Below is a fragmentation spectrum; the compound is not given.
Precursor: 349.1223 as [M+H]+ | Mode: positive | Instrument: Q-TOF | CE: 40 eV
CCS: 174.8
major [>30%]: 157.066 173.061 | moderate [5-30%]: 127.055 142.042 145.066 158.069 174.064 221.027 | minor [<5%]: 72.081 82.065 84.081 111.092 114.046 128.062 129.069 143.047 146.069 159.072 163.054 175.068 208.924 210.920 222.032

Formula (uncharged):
C17H20N2O4S
Connectivity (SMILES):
c1(S(=O)(=O)N2CCC(C(N)=O)CC2)ccc(OC)c2ccccc12
Proposed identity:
1-[(4-methoxynaphthalen-1-yl)sulfonyl]piperidine-4-carboxamide
